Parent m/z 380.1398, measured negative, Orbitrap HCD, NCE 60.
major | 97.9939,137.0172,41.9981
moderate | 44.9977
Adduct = [M+HCOO]-
Neutral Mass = 335.1416
Candidate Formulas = C15H21N5O2S (0.0 ppm), C15H18F5N3 (-1.5 ppm), C11H24ClF2N3O4 (-2.2 ppm), C10H22ClN9S (+2.6 ppm); 24 CHNOPSFCl formulas within 5 ppm
Formula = C15H21N5O2S
Fragments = 137.0172 C6H5N2S-, 41.9981 CNO-
Name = 3-methyl-N-{1-[(methylcarbamoyl)methyl]piperidin-4-yl}imidazo[2,1-b][1,3]thiazole-2-carboxamide
Smiles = CNC(=O)CN1CCC(NC(=O)c2sc3nccn3c2C)CC1
